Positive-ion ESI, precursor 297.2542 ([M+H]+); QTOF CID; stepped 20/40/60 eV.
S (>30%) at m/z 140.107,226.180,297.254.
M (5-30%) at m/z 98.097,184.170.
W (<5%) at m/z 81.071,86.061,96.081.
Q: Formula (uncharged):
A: C17H32N2O2
Q: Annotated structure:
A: CC(=O)N1CCN(CCCCC2CCOCC2)C(C)(C)C1
